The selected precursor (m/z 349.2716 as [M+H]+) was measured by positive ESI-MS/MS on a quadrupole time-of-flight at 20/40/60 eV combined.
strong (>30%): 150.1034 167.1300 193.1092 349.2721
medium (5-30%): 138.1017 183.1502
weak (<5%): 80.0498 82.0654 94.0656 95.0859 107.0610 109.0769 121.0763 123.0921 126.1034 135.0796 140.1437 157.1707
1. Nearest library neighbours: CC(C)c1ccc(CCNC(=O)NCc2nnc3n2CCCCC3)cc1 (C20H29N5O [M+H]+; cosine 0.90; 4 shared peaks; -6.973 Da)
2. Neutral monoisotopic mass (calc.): 348.2638
3. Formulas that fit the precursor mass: C18H32N6O (+1.6 ppm), C17H36N2O5 (+5.5 ppm), C20H41ClS (+7.4 ppm); 14 CHNOPSFCl formulas within 10 ppm
4. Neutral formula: C18H32N6O
5. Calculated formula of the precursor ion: C18H33N6O+
6. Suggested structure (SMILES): Cc1cc(CNC(=O)NC2CCC(CN(C)C)CC2)nc(N(C)C)n1
